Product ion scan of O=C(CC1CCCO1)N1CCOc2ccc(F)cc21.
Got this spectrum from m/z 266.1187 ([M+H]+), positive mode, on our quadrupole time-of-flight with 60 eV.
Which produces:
71.0491 100 C4H7O+
77.0387 36 C6H5+
83.0293 49 C5H4F+
95.0295 30 C6H4F+
97.0450 54 C6H6F+
98.0403 21 C5H5FN+
104.0493 28 C7H6N+
111.0247 44 C6H4FO+
124.0562 51 C7H7FN+
125.0402 26 C7H6FO+
138.0362 28 C7H5FNO+
152.0506 46 C8H7FNO+
CCS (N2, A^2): 155.8
